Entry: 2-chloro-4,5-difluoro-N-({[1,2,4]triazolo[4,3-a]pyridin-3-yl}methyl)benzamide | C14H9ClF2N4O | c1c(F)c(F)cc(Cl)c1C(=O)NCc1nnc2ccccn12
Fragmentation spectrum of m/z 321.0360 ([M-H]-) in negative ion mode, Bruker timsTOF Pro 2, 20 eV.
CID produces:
m/z 118.041   19.9 / 145.052   5.5 / 146.982   21.1 / 173.047   100.0 / 321.036   25.2
